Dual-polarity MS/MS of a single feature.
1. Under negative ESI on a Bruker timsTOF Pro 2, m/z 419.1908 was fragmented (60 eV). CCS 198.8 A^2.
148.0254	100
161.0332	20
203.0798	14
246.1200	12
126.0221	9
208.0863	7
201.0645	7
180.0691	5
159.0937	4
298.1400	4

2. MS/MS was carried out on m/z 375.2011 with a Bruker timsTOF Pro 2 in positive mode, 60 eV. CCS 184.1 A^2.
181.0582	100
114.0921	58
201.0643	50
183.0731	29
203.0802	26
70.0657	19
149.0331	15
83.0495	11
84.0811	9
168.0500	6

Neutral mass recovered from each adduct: 374.1926 from 419.1908 as [M+HCOO]-; 374.1938 from 375.2011 as [M+H]+.
1. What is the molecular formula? C17H25F3N4O2
2. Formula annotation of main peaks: from the [M+HCOO]- precursor, 246.1200 C11H15F3N3-, 203.0798 C9H10F3N2-, 201.0645 C9H8F3N2-, 161.0332 C6H4F3N2-, 148.0254 C5H3F3N2-
3. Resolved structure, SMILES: c12nc(C(F)(F)F)cn1CC(CN(C)CC(=O)NC1CCOCC1)CC2
